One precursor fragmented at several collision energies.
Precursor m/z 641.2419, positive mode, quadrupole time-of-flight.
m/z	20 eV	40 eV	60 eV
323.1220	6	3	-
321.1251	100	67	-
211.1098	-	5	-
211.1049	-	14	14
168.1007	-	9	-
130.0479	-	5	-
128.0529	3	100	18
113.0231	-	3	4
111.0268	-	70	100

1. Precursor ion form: [2M+H]+
2. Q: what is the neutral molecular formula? C14H19F3N2OS
3. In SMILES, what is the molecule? O=C(NCCc1cccs1)NC1CCC(C(F)(F)F)CC1
